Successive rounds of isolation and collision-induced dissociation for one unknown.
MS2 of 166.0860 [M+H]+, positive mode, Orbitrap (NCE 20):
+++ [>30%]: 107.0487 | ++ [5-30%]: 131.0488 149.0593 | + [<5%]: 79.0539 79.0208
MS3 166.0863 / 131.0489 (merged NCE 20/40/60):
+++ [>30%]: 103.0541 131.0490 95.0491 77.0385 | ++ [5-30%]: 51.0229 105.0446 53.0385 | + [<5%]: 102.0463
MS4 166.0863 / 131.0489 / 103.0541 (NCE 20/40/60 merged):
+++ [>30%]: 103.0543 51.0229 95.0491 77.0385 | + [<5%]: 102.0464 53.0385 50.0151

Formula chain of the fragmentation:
C9H12NO2+, minus H5NO gives C9H7O+, minus CO gives C8H7+
{"formula": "C9H11NO2", "name": "(s)-3-amino-3-phenylpropionic acid", "smiles": "NC(CC(=O)O)c1ccccc1"}
